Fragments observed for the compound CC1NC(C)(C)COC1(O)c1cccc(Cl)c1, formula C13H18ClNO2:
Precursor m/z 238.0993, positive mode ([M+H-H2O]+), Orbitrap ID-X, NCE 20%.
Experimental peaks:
71.073 Th / 3
72.080 Th / 5
105.033 Th / 5
131.073 Th / 4
139.031 Th / 5
166.042 Th / 10
167.026 Th / 3
167.050 Th / 14
182.037 Th / 2
220.089 Th / 2
238.100 Th / 100
